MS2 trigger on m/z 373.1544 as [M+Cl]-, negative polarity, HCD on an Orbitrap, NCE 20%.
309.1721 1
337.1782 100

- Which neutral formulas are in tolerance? C18H22N6O (-1.5 ppm), C15H28F2N2O2S (+3.1 ppm), C15H23FN6O2 (-4.9 ppm); 19 CHNOPSFCl formulas within 5 ppm
- Molecular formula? C18H22N6O
- Detected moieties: amide; benzene ring
- Can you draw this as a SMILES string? Cc1nnnn1-c1cccc(NC(=O)C(CC(C)C)n2cccc2)c1
